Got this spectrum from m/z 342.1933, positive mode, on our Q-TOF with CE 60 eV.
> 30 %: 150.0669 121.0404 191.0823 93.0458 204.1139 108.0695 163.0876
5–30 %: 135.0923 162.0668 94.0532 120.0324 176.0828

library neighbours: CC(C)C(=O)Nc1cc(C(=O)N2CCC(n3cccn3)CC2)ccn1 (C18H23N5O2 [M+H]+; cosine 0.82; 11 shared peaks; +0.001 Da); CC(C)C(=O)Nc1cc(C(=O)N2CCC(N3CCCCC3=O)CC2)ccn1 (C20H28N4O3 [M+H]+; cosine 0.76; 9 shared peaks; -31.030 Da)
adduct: [M+H]+
candidate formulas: C18H23N5O2 (+2.5 ppm), C14H31NO6S (-3.5 ppm), C10H28ClN9S (-4.9 ppm), C13H24ClN9 (+5.0 ppm), C15H29F2NO3S (+7.0 ppm); 32 CHNOPSFCl formulas within 10 ppm
formula: C18H23N5O2
precursor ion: C18H24N5O2+
fragments: 191.0823 C10H11N2O2+; 150.0669 C7H8N3O+; 121.0404 C6H5N2O+
groups: amide, pyridine, piperidine, imidazole
smiles: CC(C)C(=O)Nc1cc(C(=O)N2CCC(n3ccnc3)CC2)ccn1
